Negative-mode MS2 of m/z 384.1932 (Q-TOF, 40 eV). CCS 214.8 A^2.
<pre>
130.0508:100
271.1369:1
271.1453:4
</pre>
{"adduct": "[M-H]-", "candidate_formulas": "C21H27N3O4 (+0.8 ppm), C19H29F2N3OS (+1.4 ppm), C21H27F4NO (-6.2 ppm), C16H33FNO6P (-6.4 ppm), C17H31N5OS2 (+9.0 ppm); 62 CHNOPSFCl formulas within 10 ppm", "formula": "C21H27N3O4", "precursor_ion": "C21H26N3O4-", "rdbe": "10", "smiles": "Cc1ccc(Cn2nc(C)c(CCC(=O)N3CCOC(C(=O)O)C3)c2C)cc1"}
